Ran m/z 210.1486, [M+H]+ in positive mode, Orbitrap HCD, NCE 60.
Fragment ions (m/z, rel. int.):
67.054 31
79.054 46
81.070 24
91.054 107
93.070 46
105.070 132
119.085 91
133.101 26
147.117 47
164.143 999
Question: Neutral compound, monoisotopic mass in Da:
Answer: 209.1416
Question: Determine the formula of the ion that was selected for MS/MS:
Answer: C12H20NO2+
Question: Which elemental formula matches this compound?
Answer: C12H19NO2
Question: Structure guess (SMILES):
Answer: C(=O)(O)C(N)C12CC3CC(CC(C3)C1)C2
